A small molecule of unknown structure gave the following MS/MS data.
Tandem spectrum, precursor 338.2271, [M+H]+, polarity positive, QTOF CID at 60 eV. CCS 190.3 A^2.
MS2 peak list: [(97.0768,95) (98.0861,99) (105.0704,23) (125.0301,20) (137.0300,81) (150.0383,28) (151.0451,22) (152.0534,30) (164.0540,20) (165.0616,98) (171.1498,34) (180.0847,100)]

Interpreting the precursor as [M+H]+ gives M = 338.2271 - 1.0073, i.e. 337.2198 Da.
10 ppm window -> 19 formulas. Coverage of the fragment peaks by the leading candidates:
C18H31N3OS +3.1 ppm, 85%
C10H27N9O4 +3.6 ppm, 81%
C15H29F2N3O3 +6.3 ppm, 71%
Best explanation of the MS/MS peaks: C18H31N3OS (+3.1 ppm, RDBE 5).
Here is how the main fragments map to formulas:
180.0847 C10H14NS+, loss of C8H18N2O
165.0616 C9H11NS+, loss of C9H21N2O
137.0300 C7H7NS+, loss of C11H25N2O
98.0861 C5H10N2+, loss of C13H22NOS
97.0768 C5H9N2+, loss of C13H23NOS
Top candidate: 1-{4-[(6,6-dimethyl-4,5,6,7-tetrahydro-1,3-benzothiazol-2-yl)methyl]piperazin-1-yl}-2-methylpropan-2-ol, C18H31N3OS, SMILES CC(C)(O)CN1CCN(Cc2nc3c(s2)CC(C)(C)CC3)CC1
